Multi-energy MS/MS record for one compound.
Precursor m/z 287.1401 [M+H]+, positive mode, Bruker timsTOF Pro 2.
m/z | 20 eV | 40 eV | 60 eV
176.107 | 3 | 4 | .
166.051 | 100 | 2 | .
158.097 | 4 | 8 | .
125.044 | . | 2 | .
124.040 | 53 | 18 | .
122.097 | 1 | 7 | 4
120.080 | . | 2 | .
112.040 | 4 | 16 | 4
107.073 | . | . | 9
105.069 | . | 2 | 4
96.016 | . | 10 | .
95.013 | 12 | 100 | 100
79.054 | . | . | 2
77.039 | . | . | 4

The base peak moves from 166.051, C8H8NO3+, at the lowest energy to 95.013, C5H3O2+, at the highest.
1. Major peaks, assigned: 166.051 C8H8NO3+; 124.040 C6H6NO2+; 112.040 C5H6NO2+; 95.013 C5H3O2+
2. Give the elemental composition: C16H18N2O3
3. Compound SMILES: c1(NC(=O)CCNC(=O)c2ccco2)ccc(C)c(C)c1
